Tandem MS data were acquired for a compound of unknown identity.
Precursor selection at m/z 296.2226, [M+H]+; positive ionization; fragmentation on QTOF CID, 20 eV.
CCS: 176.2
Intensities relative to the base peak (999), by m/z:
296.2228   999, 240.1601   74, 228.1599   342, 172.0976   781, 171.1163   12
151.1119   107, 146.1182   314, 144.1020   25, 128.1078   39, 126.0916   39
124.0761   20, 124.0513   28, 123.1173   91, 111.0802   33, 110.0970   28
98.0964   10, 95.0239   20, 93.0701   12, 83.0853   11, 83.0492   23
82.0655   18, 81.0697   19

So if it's [M+H]+, the molecule itself is 296.2226 - 1.0073 = 295.2153 Da.
8 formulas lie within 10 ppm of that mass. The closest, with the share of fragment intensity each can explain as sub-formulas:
C10H29N7OS -0.4 ppm, 63%
C17H29NO3 +2.0 ppm, 98%
C11H30N5O2P +5.5 ppm, 79%
The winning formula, C17H29NO3, shows a +2.0 ppm deviation and RDBE 4.
Fragment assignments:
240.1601 C13H22NO3+, loss of C4H8
228.1599 C12H22NO3+, loss of isoprene (C5H8)
172.0976 C8H14NO3+, loss of C9H16
151.1119 C10H15O+, loss of C7H15NO2
146.1182 C7H16NO2+, loss of C10H14O
128.1078 C7H14NO+, loss of C10H16O2
126.0916 C7H12NO+, loss of C10H18O2
123.1173 C9H15+, loss of C8H15NO3
111.0802 C7H11O+, loss of C10H19NO2
Fragments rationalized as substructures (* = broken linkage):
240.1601 *C1C(C(=O)N2CCC(CO)(CO)CC2)C1(C)C
228.1599 *C(C(=O)N1CCC(CO)(CO)CC1)C(*)(C)C
172.0976 *C(=O)N1CCC(CO)(CO)CC1
151.1119 *C(=O)C1C(C=C(C)C)C1(C)C
Everything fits CC(C)=CC1C(C(=O)N2CCC(CO)(CO)CC2)C1(C)C, a C17H29NO3 molecule.
